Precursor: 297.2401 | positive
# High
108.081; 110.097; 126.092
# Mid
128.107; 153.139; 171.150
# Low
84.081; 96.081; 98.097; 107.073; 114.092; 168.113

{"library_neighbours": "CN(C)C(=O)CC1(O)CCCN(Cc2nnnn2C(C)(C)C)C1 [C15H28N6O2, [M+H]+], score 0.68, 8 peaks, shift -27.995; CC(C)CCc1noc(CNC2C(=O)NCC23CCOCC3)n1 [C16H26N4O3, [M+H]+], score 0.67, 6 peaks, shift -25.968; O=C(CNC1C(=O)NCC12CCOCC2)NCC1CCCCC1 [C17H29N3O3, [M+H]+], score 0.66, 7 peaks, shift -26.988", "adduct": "[M+H]+", "candidate_formulas": "C14H28N6O (+1.2 ppm), C11H29FN6O2 (-2.6 ppm), C19H30F2 (+4.3 ppm); 5 CHNOPSFCl formulas within 10 ppm", "formula": "C14H28N6O", "name": "1-[(1-tert-butyl-1H-1,2,3,4-tetrazol-5-yl)methyl]-3-[(dimethylamino)methyl]piperidin-3-ol", "smiles": "CN(C)CC1(O)CCCN(Cc2nnnn2C(C)(C)C)C1", "instrument": "Bruker timsTOF Pro 2", "collision_energy": "40 eV", "ccs": "171.1"}
